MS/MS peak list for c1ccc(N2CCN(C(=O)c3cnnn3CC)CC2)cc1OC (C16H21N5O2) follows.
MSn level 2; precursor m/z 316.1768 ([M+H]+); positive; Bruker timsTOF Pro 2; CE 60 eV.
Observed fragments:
68.014:0.39
77.039:0.74
92.026:0.30
106.066:0.32
107.057:1.00
118.065:0.44
134.060:0.58
135.068:0.44
136.076:0.31
146.060:0.31
148.075:0.77
150.092:0.42
